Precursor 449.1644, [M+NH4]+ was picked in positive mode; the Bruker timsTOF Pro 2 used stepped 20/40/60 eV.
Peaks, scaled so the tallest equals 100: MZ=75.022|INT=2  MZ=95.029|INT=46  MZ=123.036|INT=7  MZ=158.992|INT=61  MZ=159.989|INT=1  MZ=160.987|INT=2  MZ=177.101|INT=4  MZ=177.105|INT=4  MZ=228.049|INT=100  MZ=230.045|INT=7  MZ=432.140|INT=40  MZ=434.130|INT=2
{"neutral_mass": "431.1315", "formula": "C21H22FN3O4S", "rdbe": "12", "groups": "amide; lactam; sulfonamide; benzene ring; pyrrolidine; aryl fluoride", "smiles": "O=C(Nc1cccc(N2CCCC2=O)c1)C1CCCN1S(=O)(=O)c1ccc(F)cc1"}
